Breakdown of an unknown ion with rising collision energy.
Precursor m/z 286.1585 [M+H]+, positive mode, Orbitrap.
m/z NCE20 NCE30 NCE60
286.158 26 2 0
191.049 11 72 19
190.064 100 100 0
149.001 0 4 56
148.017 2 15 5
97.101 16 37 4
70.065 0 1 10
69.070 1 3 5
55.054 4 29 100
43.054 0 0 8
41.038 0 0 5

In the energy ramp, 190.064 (C6H12N3O2S+) starts as the base peak and 55.054 (C4H7+) ends as it.
Fragments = 190.064 C6H12N3O2S+, 148.017 C3H6N3O2S+, 97.101 C7H13+, 70.065 C4H8N+, 55.054 C4H7+
Formula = C13H23N3O2S
Smiles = CC(C)n1cnc(S(=O)(=O)NC2CCCC2(C)C)c1
